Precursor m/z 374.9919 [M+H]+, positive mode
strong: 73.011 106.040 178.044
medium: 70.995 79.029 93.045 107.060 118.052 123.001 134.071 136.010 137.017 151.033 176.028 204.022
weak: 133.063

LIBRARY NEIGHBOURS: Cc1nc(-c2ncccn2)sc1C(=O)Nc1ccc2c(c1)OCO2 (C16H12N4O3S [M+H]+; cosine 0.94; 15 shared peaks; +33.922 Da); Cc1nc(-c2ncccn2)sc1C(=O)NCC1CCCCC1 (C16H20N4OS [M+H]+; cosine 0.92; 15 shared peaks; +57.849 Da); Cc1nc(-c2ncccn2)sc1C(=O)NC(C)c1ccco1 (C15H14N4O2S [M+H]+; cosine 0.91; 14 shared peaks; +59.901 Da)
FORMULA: C15H11BrN4OS
RDBE: 12
SMILES: Cc1nc(-c2ncccn2)sc1C(=O)Nc1ccc(Br)cc1
NAME: N-(4-bromophenyl)-4-methyl-2-(pyrimidin-2-yl)-1,3-thiazole-5-carboxamide
INSTRUMENT: Bruker timsTOF Pro 2
COLLISION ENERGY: 60 eV
CCS: 177.2
